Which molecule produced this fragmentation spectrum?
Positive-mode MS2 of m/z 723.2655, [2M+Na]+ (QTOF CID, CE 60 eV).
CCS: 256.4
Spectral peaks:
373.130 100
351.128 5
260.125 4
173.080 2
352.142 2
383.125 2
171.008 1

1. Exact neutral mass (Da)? 350.1379
2. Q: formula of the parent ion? C38H36N8NaO6+
3. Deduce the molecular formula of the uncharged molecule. C19H18N4O3
4. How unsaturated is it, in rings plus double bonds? 13
5. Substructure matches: amide, benzene ring, pyridine, pyrazole
6. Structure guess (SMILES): CCN(Cc1ccc2c(c1)OCO2)C(=O)c1ccc(-n2cccn2)nc1
